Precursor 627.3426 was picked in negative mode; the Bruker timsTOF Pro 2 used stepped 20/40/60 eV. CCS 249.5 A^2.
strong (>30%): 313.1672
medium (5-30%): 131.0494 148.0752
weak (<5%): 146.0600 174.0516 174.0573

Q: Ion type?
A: [2M-H]-
Q: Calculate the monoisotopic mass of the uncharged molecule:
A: 314.1743
Q: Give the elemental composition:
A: C17H22N4O2
Q: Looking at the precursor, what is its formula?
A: C34H43N8O4-
Q: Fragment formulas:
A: 313.1672 C17H21N4O2-, 148.0752 C9H10NO-, 131.0494 C9H7O-
Q: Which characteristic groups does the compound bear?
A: phenol; urea; benzene ring; pyrazole
Q: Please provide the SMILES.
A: CC(C)Cn1cc(NC(=O)NC2CCc3c(O)cccc32)cn1
